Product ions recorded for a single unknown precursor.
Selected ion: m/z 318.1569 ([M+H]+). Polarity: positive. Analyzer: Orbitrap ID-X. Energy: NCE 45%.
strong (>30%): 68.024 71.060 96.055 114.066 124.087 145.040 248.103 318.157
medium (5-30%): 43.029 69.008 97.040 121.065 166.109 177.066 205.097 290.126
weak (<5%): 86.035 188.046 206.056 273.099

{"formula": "C15H19N5O3", "smiles": "CCNc1nc(NCC)nc(Oc2ccc(C(=O)OC)cc2)n1"}
